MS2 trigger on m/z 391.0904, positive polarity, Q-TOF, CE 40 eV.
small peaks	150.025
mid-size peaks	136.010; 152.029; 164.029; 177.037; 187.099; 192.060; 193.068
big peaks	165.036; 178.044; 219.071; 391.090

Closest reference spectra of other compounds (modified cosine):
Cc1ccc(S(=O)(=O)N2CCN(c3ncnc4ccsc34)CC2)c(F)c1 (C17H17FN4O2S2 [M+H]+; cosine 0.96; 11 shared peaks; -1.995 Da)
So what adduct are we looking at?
[M+H]+
Proposed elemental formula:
C17H18N4O3S2
Fragment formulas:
219.071 C10H11N4S+, 178.044 C8H8N3S+, 164.029 C7H6N3S+, 152.029 C6H6N3S+, 136.010 C6H4N2S+
Product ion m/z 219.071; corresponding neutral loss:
C7H8O3S
Give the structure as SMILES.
c1ccc(OC)c(S(=O)(=O)N2CCN(c3ncnc4ccsc34)CC2)c1
